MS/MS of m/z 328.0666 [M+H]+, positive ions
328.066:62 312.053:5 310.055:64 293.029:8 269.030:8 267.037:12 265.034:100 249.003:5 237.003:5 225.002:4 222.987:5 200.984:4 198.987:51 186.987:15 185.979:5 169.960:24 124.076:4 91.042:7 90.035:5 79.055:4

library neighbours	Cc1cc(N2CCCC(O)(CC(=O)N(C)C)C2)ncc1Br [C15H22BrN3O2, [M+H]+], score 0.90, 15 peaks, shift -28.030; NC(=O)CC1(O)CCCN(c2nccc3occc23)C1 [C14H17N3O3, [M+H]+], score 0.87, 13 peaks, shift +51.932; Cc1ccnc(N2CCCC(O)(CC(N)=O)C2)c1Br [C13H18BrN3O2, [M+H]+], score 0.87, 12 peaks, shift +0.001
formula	C13H18BrN3O2
fragments	310.055 C13H17BrN3O+, 265.034 C12H14BrN2+, 198.987 C7H8BrN2+, 186.987 C6H8BrN2+, 169.960 C6H5BrN+
neutral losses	H2O (water) to 310.055
smiles	Cc1cc(Br)cnc1N1CCCC(O)(CC(N)=O)C1
name	2-[1-(5-bromo-3-methylpyridin-2-yl)-3-hydroxypiperidin-3-yl]acetamide
instrument	Bruker timsTOF Pro 2
collision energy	20/40/60 eV combined
ccs	164.2
